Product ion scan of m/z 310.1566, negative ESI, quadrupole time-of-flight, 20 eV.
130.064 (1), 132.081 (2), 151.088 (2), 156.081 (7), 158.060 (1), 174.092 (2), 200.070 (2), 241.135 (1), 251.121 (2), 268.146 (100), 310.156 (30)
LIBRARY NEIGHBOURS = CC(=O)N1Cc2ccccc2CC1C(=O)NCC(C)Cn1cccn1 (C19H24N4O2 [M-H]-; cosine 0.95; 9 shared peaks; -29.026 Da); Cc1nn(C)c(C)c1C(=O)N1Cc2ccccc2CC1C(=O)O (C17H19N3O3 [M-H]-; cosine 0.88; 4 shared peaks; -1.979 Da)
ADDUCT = [M-H]-
FORMULA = C18H21N3O2
FRAGMENTS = 268.146 C16H18N3O-; 156.081 C11H10N-
NEUTRAL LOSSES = C2H2O (ketene) to 268.146
SMILES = CC(=O)N1Cc2ccccc2CC1C(=O)NCc1cccn1C
NAME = 2-acetyl-N-[(1-methyl-1H-pyrrol-2-yl)methyl]-1,2,3,4-tetrahydroisoquinoline-3-carboxamide
